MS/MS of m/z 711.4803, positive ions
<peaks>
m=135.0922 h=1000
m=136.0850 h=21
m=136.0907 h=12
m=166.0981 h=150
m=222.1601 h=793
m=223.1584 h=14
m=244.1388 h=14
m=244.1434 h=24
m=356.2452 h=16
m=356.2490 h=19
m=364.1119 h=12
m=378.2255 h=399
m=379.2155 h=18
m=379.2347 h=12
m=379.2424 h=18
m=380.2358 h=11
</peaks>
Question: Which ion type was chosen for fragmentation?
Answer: [2M+H]+
Question: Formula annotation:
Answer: C20H29N5O
Question: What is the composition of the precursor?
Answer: C40H59N10O2+
Question: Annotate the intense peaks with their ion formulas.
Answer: 222.1601 C12H20N3O+; 166.0981 C8H12N3O+; 135.0922 C8H11N2+
Question: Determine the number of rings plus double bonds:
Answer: 9
Question: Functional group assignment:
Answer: amide; pyrazole
Question: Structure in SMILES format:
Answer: CN(C(=O)c1cc(C2CC2)n(C(C)(C)C)n1)C1CCCc2c1cnn2C
Question: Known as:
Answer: 1-tert-butyl-5-cyclopropyl-N-methyl-N-(1-methyl-4,5,6,7-tetrahydro-1H-indazol-4-yl)-1H-pyrazole-3-carboxamide
Question: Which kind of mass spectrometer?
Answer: Bruker timsTOF Pro 2
Question: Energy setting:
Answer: 40 eV
Question: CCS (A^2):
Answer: 277.0
